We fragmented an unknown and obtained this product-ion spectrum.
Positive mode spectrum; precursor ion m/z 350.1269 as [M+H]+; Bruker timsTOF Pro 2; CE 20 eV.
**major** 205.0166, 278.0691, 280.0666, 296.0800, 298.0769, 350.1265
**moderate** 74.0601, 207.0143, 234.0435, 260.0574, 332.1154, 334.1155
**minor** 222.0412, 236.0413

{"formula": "C17H20ClN3O3", "smiles": "O=C(NCC(O)COCC1CC1)c1ccn(-c2cccc(Cl)c2)n1"}
